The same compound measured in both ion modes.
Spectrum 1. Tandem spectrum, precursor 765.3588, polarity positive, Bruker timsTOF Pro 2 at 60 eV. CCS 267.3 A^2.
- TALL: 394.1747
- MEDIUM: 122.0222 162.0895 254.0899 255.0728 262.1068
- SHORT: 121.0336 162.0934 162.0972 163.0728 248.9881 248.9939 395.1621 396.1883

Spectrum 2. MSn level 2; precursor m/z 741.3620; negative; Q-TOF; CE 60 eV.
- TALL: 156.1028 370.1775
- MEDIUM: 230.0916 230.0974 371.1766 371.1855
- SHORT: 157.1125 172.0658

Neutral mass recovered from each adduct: 371.1848 from 765.3588 as [2M+Na]+; 371.1846 from 741.3620 as [2M-H]-.
formula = C20H25N3O4
fragments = from the [2M-H]- precursor, 370.1775 C20H24N3O4-, 230.0916 C12H12N3O2-, 156.1028 C8H14NO2-
smiles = C(CC(=O)NC1CCCCCC1C(=O)O)c1nc(-c2ccc(C)cc2)no1
